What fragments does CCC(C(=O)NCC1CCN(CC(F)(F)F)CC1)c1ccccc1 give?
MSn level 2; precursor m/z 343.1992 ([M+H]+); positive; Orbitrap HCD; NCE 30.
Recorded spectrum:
119.0858:100[C9H11+] 180.1002:89[C8H13F3N+] 91.0542:39[C7H7+] 343.2017:30[C18H26F3N2O+] 197.1267:18[C8H16F3N2+]
